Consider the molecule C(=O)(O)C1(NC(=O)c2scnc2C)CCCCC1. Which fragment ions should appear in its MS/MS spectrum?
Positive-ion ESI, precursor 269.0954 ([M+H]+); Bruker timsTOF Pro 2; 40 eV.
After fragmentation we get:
- faint [0-5%]: 70.9963
- moderate [5-30%]: 73.0117 / 81.0710 [C6H9+] / 98.0068 [C4H4NS+]
- intense [30-100%]: 98.0973 [C6H12N+] / 100.0225 [C4H6NS+] / 126.0016 [C5H4NOS+] / 143.0280 [C5H7N2OS+] / 223.0906 [C11H15N2OS+]
CCS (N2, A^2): 164.1
